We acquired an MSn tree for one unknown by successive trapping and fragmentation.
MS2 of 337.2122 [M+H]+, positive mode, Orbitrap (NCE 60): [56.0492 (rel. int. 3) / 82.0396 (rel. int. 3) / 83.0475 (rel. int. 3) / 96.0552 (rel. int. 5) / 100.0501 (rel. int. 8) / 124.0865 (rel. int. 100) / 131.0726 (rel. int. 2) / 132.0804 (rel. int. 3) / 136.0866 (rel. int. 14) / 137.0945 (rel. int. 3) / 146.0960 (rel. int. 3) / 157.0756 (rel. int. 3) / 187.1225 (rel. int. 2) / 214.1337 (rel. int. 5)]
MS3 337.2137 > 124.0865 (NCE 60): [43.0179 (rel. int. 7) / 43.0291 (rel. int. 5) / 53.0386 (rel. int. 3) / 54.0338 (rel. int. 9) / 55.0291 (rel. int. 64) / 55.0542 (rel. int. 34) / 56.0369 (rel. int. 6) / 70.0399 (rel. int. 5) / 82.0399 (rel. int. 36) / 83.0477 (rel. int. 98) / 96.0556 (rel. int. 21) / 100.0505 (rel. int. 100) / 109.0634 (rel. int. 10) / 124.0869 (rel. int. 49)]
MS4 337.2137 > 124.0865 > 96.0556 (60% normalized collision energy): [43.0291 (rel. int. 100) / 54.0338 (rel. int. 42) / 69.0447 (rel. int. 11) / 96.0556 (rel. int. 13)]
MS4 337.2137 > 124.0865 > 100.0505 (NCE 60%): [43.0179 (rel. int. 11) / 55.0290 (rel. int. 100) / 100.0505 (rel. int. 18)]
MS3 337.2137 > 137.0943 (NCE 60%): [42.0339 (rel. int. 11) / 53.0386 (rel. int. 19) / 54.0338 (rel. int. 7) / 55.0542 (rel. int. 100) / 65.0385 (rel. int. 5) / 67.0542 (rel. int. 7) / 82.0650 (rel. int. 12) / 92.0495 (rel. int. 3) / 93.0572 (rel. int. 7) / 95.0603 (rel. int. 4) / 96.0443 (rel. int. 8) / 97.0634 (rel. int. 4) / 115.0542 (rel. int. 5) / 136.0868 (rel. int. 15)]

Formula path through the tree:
C19H25N6+ -(C13H15N3)-> C6H10N3+ -(C2H4)-> C4H6N3+
C19H25N6+ -(C12H14N3)-> C7H11N3+
FORMULA: C19H24N6
NAME: 1-(2,5-dimethylphenyl)-5-methyl-N-({5H,6H,7H,8H-[1,2,4]triazolo[4,3-a]pyridin-3-yl}methyl)-1H-pyrazol-4-amine
SMILES: C1CCCn2c1nnc2CNc1cnn(-c2cc(C)ccc2C)c1C
